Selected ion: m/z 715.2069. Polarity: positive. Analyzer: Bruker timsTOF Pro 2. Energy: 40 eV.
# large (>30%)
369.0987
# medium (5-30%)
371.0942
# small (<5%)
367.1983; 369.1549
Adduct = [2M+Na]+
Formula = C18H19ClN2O3
